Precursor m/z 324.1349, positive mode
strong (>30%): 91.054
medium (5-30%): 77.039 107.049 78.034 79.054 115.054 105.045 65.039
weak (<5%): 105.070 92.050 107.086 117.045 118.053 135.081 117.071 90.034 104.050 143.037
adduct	[M+H]+
candidate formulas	C18H17N3O3 (+2.0 ppm), C12H19F2N3O5 (-5.1 ppm), C14H23ClFNO4 (-7.2 ppm); 42 CHNOPSFCl formulas within 10 ppm
formula	C18H17N3O3
fragments	115.054 C9H7+; 107.049 C7H7O+; 105.070 C8H9+; 91.054 C7H7+; 79.054 C6H7+; 78.034 C5H4N+; 77.039 C6H5+; 65.039 C5H5+
smiles	CCOc1ccccc1CNC(=O)c1cc(-c2ccccn2)no1
instrument	Bruker timsTOF Pro 2
collision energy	60 eV
ccs	187.2
